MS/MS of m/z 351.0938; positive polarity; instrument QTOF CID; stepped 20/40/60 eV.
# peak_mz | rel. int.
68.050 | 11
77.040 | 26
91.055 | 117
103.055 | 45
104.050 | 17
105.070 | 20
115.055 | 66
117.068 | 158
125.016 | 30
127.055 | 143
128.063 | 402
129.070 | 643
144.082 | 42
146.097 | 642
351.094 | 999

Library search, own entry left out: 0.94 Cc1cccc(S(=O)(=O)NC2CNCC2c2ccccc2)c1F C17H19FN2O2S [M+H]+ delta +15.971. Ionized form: [M+H]+. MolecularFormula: C17H19ClN2O2S. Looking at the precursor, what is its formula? C17H20ClN2O2S+. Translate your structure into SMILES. Cc1ccc(Cl)c(S(=O)(=O)NC2CNCC2c2ccccc2)c1. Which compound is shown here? rac-2-chloro-5-methyl-N-[(3R,4S)-4-phenylpyrrolidin-3-yl]benzene-1-sulfonamide.
